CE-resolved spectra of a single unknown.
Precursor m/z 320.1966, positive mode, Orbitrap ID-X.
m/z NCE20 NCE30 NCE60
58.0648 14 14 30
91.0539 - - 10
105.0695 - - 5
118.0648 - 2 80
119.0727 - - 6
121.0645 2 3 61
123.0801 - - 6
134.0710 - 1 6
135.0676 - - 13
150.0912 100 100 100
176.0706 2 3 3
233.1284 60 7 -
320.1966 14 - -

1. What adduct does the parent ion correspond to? [M+H]+
2. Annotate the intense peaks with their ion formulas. 233.1284 C13H17N2O2+; 150.0912 C9H12NO+; 135.0676 C8H9NO+; 121.0645 C8H9O+; 118.0648 C8H8N+; 91.0539 C7H7+; 58.0648 C3H8N+
3. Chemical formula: C17H25N3O3
4. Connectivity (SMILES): COc1ccccc1C(CNC(=O)NC1CC1)N1CCOCC1
